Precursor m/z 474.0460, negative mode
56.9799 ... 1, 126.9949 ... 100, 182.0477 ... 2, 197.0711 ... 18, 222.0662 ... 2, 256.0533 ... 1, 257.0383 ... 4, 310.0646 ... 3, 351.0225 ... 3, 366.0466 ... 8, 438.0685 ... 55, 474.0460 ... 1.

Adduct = [M+Cl]-
Candidate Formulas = C22H18ClN3O3S (+2.0 ppm), C20H9N9O4 (-2.6 ppm), C20H15ClFN7S (-3.7 ppm), C18H18ClN3O8 (-3.7 ppm), C19H16ClF2N3O5 (+4.4 ppm); 148 CHNOPSFCl formulas within 5 ppm
Formula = C22H18ClN3O3S
Smiles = CC(Oc1cccc(Cl)c1)C(=O)Nc1ccc2c(c1)Sc1ncccc1C(=O)N2C
Instrument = Orbitrap ID-X
Collision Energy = NCE 15/20/60 merged
